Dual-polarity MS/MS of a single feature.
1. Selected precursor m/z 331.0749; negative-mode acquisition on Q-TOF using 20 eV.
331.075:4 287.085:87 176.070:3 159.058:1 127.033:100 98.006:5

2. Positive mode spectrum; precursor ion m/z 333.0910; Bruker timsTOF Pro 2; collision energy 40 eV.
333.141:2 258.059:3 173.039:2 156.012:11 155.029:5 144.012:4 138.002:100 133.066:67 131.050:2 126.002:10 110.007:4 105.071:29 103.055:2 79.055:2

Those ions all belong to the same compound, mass 332.0822 from 331.0749 as [M-H]-; 332.0837 from 333.0910 as [M+H]+.
{"formula": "C16H16N2O4S", "fragments": "from the [M+H]+ precursor, 156.012 C6H6NO2S+, 138.002 C6H4NOS+, 133.066 C9H9O+, 126.002 C5H4NOS+, 105.071 C8H9+", "smiles": "O=C(O)c1csc(CCNC(=O)C2CCOc3ccccc32)n1"}
